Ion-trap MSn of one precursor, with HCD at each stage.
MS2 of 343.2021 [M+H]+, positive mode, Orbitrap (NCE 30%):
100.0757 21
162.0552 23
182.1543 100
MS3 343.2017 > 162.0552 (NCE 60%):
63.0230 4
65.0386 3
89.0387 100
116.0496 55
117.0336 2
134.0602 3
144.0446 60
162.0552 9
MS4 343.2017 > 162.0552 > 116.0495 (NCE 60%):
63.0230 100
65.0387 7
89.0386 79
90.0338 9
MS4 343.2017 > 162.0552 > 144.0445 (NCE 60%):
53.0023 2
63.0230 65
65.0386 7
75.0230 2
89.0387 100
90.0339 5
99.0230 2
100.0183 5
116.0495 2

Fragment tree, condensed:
C20H27N2O3+ -(C11H19NO)-> C9H8NO2+ -(CH2O2)-> C8H6N+
C20H27N2O3+ -(C11H19NO)-> C9H8NO2+ -(H2O)-> C9H6NO+
formula: C20H26N2O3
class: Quinolines and derivatives / Quinolones and derivatives
smiles: CN(C(=O)CCCOc1ccc2[nH]c(=O)ccc2c1)C1CCCCC1
name: cilostamide
